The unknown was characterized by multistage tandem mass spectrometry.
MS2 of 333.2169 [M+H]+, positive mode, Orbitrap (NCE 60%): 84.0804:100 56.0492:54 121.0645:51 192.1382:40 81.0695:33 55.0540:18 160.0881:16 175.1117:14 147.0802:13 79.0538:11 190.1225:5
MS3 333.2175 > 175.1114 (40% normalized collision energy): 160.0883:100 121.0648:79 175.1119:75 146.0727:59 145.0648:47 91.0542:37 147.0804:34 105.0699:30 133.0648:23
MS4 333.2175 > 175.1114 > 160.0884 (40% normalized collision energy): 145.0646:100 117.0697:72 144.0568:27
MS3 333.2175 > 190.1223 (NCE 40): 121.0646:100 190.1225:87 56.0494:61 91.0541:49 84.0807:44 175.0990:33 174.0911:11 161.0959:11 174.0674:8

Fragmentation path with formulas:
C19H29N2O3+ -(C7H14N2O2)-> C12H15O+ -(CH3)-> C11H12O+
C19H29N2O3+ -(C7H13NO2)-> C12H16NO+
{"formula": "C19H28N2O3", "smiles": "COc1cccc(C2CCN(C(=O)NC3CCC(O)CC3)CC2)c1"}
